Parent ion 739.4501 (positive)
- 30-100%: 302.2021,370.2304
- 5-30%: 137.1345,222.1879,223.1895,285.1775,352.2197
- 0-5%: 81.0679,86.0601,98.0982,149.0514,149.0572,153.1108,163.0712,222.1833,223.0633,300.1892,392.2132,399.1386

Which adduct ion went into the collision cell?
[2M+H]+
Candidate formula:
C22H28FN3O
Write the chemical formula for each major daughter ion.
302.2021 C18H25FN3+, 86.0601 C4H8NO+
Deduced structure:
N#Cc1c(F)cccc1N1CCC(C2CCCCCN2C(=O)C2CC2)CC1
Putative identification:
2-[4-(1-cyclopropanecarbonylazepan-2-yl)piperidin-1-yl]-6-fluorobenzonitrile
MS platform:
Bruker timsTOF Pro 2
Collision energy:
60 eV
Collision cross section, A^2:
254.4
